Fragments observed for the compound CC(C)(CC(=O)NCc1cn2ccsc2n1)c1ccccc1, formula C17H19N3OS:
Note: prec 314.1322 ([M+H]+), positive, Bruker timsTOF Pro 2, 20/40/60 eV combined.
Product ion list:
strong (>30%): 137.0172
medium (5-30%): 91.0544 111.0015 119.0858 154.0439 314.1327
